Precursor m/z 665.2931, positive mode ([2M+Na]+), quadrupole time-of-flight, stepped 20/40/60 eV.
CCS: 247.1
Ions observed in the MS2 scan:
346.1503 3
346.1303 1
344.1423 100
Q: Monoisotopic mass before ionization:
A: 321.1511
Q: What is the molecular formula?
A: C16H23N3O2S
